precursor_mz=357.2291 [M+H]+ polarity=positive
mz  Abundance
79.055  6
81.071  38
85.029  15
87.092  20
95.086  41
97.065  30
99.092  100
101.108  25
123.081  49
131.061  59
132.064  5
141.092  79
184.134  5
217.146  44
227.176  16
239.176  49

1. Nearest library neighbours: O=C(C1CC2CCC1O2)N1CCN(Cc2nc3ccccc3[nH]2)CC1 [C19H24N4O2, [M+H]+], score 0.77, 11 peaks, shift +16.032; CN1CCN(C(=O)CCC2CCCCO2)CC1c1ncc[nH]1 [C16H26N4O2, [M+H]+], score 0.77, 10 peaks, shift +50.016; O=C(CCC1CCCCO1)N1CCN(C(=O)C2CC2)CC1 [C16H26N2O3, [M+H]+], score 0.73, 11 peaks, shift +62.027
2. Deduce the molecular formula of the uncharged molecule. C20H28N4O2
3. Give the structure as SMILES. O=C(CCC1CCCCO1)N1CCN(Cc2nc3ccccc3[nH]2)CC1
4. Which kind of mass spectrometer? Bruker timsTOF Pro 2
5. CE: 40 eV
6. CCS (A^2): 182.6
